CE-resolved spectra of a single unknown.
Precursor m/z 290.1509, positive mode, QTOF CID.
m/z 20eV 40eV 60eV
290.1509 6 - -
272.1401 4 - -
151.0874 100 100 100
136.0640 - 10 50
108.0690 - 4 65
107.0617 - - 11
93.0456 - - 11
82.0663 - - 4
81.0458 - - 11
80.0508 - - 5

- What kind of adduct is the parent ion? [M+H]+
- Peak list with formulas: 151.0874 C8H11N2O+, 136.0640 C7H8N2O+, 108.0690 C6H8N2+, 107.0617 C6H7N2+, 93.0456 C5H5N2+, 81.0458 C4H5N2+
- MolecularFormula: C15H19N3O3
- Putative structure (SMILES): COc1ccc(O)c(NC(=O)c2cc(C(C)C)n(C)n2)c1
